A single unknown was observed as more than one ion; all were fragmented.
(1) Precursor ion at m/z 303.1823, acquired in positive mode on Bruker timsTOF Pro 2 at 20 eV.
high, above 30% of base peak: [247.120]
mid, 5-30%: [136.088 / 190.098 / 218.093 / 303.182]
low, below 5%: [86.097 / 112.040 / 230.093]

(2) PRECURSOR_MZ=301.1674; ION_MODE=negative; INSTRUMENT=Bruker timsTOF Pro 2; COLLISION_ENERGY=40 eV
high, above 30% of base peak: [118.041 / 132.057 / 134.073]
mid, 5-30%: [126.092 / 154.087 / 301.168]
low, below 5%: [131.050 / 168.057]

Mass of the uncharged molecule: 302.1750 from 303.1823 as [M+H]+, 302.1747 from 301.1674 as [M-H]-.
FORMULA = C16H22N4O2
FRAGMENTS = from the [M+H]+ precursor, 247.120 C12H15N4O2+; 230.093 C12H12N3O2+; 218.093 C11H12N3O2+; 190.098 C10H12N3O+; 136.088 C7H10N3+
SMILES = CC(C)(C)N1CC(C(=O)Nc2nccnc2C2CC2)CC1=O
